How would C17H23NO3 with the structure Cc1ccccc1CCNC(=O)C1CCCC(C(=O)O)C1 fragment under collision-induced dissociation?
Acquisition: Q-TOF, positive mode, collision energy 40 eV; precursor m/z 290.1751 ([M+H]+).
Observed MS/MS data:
119.0858 100;
91.0546 13;
117.0703 12;
81.0703 12;
162.0918 6;
79.0547 3;
103.0543 2
CCS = 167.8
